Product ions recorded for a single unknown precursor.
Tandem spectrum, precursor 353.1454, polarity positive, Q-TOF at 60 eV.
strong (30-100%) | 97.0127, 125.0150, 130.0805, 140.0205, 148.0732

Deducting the [M+Na]+ adduct from the precursor gives 353.1454 - 22.9892 = 330.1562 Da.
Mass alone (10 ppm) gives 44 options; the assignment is C16H21F3N2O2, error +2.0 ppm, RDBE 6.
Assign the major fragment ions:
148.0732 C7H11NNaO+, loss of C9H10F3NO
140.0205 C3H3F3N2O+, loss of C13H18NaO
97.0127 C2H2F3N+, loss of C14H19NNaO2
Fragments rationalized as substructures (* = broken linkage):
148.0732 *C(=O)NC1CCC(*)CC1
140.0205 *NC(=O)NC(*)C(F)(F)F
97.0127 *NC(*)C(F)(F)F
So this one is 3-(4-hydroxycyclohexyl)-1-(1,1,1-trifluoro-3-phenylpropan-2-yl)urea, C16H21F3N2O2, with SMILES O=C(NC1CCC(O)CC1)NC(Cc1ccccc1)C(F)(F)F.
